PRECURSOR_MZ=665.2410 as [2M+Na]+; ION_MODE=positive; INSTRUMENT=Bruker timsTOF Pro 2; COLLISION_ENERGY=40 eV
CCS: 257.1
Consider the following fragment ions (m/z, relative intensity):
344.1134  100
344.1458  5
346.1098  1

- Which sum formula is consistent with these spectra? C16H20ClN3O2
